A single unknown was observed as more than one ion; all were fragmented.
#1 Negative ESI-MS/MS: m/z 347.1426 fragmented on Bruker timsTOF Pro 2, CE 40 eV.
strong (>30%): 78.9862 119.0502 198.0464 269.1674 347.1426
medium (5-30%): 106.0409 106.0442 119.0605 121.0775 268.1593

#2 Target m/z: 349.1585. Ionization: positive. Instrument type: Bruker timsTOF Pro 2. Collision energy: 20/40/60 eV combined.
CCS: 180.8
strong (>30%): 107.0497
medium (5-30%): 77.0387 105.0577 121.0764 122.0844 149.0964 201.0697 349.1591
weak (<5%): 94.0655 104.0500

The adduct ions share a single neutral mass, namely 348.1499 from 347.1426 as [M-H]-, 348.1512 from 349.1585 as [M+H]+.
1. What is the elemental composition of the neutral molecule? C18H24N2O3S
2. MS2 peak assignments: from the [M+H]+ precursor, 149.0964 C10H13O+; 122.0844 C7H10N2+; 121.0764 C7H9N2+; 107.0497 C7H7O+; 105.0577 C7H7N+
3. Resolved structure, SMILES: Cc1ccc(NC(C)CCc2ccc(O)cc2)cc1NS(C)(=O)=O
4. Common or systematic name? N-(5-{[4-(4-hydroxyphenyl)butan-2-yl]amino}-2-methylphenyl)methanesulfonamide
